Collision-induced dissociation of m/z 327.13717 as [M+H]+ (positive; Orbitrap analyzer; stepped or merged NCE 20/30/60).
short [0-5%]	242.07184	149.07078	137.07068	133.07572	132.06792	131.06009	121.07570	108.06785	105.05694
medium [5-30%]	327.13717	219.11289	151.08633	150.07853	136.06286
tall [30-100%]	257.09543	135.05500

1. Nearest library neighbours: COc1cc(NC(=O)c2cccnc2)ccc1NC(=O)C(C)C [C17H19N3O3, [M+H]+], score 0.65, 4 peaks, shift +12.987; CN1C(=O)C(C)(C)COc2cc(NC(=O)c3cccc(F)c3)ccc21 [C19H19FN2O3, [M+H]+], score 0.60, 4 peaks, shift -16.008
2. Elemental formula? C15H22N2O4S
3. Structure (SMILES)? CC(C)S(=O)(=O)Nc1ccc2c(c1)OCC(C)(C)C(=O)N2C
